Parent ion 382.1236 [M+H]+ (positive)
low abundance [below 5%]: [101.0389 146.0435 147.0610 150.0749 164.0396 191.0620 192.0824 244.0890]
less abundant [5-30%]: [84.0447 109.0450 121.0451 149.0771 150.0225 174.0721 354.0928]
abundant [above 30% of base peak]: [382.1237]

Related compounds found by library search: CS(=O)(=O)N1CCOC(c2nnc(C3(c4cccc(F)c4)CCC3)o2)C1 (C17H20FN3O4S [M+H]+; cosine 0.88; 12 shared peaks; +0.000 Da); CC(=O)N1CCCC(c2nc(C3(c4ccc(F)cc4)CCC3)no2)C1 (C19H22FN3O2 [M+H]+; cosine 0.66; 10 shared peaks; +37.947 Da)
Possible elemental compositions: C17H26ClF2NS2 (0.0 ppm), C17H20FN3O4S (+1.2 ppm), C20H17ClFN5 (+1.8 ppm), C10H17F2N9O3S (+5.3 ppm); 126 CHNOPSFCl formulas within 10 ppm
So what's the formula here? C17H20FN3O4S
Annotation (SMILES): c1cc(F)ccc1C1(c2nnc(C3CN(S(C)(=O)=O)CCO3)o2)CCC1
Instrument: Bruker timsTOF Pro 2
Energy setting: stepped 20/40/60 eV
Collision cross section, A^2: 183.8
